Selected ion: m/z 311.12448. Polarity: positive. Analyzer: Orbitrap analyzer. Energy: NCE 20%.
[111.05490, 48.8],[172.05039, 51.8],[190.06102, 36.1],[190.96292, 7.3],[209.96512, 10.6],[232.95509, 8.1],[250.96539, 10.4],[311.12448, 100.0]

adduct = [M+H]+
candidate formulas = C11H19FN2O7 (-1.4 ppm), C15H14N6O2 (-2.0 ppm), C10H14F4N6O (+2.2 ppm), C8H19FN8S2 (+4.5 ppm), C23H15F (+4.6 ppm); 22 CHNOPSFCl formulas within 5 ppm
formula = C15H14N6O2
smiles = Cc1noc(C2CN(C(=O)c3cnn(-c4ccccc4)n3)C2)n1
